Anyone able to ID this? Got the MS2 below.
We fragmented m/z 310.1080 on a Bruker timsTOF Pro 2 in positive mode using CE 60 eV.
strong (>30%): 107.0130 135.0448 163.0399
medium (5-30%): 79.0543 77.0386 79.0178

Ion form [M+H-NH3]+; neutral M computed as 310.1080 + 16.0193 = 326.1273.
Even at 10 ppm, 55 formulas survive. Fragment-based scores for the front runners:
C11H18N8O2S -0.2 ppm, 100%
C15H19FN2O5 -1.6 ppm, 100%
C18H18N2O4 +1.9 ppm, 100%
C13H19ClN6O2 +4.5 ppm, 100%
C12H19N6O3P +5.1 ppm, 100%
Result: C18H18N2O4 (+1.9 ppm, RDBE 11). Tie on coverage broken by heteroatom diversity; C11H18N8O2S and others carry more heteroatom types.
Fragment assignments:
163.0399 C9H7O3+, loss of C9H9NO
135.0448 C8H7O2+, loss of C10H9NO2
107.0130 C6H3O2+, loss of C12H13NO2
79.0543 C6H7+, loss of C12H9NO4
79.0178 C5H3O+, loss of C13H13NO3
77.0386 C6H5+, loss of C12H11NO4; phenyl
Suggested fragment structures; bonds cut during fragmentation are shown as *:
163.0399 *C(=O)c1ccc2c(c1)OCCO2
135.0448 *c1ccc2c(c1)OCCO2
79.0543 *c1ccccc1
77.0386 *c1ccccc1
The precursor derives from 2-[(2,3-dihydro-1,4-benzodioxin-6-yl)formamido]-3-phenylpropanamide (C18H18N2O4), SMILES NC(=O)C(Cc1ccccc1)NC(=O)c1ccc2c(c1)OCCO2.
